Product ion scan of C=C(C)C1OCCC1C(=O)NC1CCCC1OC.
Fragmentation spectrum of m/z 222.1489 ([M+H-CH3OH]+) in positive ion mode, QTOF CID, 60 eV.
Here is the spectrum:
160.0763;33
109.0666;14
93.0707;18
84.0814;100
65.0378;20
CCS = 149.1
